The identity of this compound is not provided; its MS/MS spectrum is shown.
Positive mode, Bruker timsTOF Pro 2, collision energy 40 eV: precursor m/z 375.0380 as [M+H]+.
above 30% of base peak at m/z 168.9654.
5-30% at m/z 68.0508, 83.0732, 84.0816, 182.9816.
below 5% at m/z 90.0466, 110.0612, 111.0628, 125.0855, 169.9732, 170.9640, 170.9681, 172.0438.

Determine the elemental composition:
C14H19BrN2O3S
State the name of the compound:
1-(3-aminopiperidin-1-yl)-2-[(3-bromophenyl)methanesulfonyl]ethan-1-one
Candidate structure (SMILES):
NC1CCCN(C(=O)CS(=O)(=O)Cc2cccc(Br)c2)C1
